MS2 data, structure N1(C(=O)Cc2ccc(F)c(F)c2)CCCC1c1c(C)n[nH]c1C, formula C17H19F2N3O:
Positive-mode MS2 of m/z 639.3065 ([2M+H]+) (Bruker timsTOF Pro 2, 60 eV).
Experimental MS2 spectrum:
70.0654 / 100
97.0778 / 5
98.0753 / 2
149.1092 / 8
180.0823 / 25
206.0956 / 8
224.0864 / 9
320.1565 / 56
CCS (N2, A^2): 233.9
